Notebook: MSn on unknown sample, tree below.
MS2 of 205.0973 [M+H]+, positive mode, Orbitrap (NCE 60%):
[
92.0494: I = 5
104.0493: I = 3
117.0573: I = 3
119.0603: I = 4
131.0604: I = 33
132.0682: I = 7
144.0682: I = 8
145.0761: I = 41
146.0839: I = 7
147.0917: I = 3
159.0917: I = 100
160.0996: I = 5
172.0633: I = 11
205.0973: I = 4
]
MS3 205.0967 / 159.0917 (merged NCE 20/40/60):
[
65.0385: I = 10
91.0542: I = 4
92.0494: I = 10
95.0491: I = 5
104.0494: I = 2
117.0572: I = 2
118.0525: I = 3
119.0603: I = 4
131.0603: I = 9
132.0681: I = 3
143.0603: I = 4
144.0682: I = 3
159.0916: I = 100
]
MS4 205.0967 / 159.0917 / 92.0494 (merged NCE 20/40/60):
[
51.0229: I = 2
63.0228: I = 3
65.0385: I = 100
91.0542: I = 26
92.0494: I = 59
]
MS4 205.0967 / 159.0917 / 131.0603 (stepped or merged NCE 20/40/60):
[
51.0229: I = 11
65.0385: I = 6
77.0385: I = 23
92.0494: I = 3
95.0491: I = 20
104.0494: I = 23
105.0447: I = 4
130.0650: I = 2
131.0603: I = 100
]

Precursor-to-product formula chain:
C11H13N2O2+, minus CH2O2 gives C10H11N2+, minus C2H4 gives C8H7N2+
Formula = C11H12N2O2
Smiles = CCc1nc2ccccc2n1CC(=O)O
